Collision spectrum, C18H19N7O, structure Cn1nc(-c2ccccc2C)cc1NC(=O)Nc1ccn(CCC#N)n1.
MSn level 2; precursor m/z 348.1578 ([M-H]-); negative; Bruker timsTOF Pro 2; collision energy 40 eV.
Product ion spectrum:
- STRONG: 82.0414 [C3H4N3-] 108.0206 [C4H2N3O-] 171.0807 186.1036 [C11H12N3-]
- MEDIUM: 184.0880 [C11H10N3-]
Ion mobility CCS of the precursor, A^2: 198.4
